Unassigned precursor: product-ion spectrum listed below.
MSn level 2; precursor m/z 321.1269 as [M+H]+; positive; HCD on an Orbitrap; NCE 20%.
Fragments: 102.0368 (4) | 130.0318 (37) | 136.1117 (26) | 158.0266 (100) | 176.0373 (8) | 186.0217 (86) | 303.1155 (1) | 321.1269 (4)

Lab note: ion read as [M+H]+, so M = 321.1269 - 1.0073 = 320.1196 Da.
Q: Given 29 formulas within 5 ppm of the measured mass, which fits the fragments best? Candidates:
C14H14F2N6O -0.3 ppm, 84%
C16H20N2O3S +0.5 ppm, 100%
C13H21FN2O4S -3.1 ppm, 100%
C11H15F3N6O2 -3.9 ppm, 84%
Equal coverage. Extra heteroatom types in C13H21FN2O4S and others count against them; C16H20N2O3S stands (+0.5 ppm, RDBE 8).
Top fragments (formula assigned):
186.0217 C7H8NO3S+, loss of C9H13N
158.0266 C6H8NO2S+, loss of C10H13NO
136.1117 C9H14N+, loss of C7H7NO3S
130.0318 C5H8NOS+, loss of C11H13NO2
102.0368 C4H8NS+, loss of C12H13NO3
Substructures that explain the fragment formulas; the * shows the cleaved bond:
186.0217 *C(=O)CN1C(=O)CSC(C)C1=O
158.0266 *CN1C(=O)CSC(C)C1=O
136.1117 *Nc1c(C)cc(C)cc1C
Compound: Cc1cc(C)c(NC(=O)CN2C(=O)CSC(C)C2=O)c(C)c1; Formula: C16H20N2O3S
